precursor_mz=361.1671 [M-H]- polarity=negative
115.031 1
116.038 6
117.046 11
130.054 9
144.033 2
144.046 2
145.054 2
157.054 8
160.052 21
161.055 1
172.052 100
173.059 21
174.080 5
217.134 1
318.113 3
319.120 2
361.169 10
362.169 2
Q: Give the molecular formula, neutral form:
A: C21H22N4O2
Q: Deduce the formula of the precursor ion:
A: C21H21N4O2-
Q: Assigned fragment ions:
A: 174.080 C10H10N2O-, 172.052 C9H6N3O-, 160.052 C8H6N3O-, 117.046 C7H5N2-, 116.038 C7H4N2-
Q: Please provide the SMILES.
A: N(CCc1c[nH]c2ccc(OCCC)cc12)C(=O)c1cncc2[nH]ccc12
Q: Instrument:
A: Bruker timsTOF Pro 2
Q: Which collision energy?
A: 40 eV
Q: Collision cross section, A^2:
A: 188.5
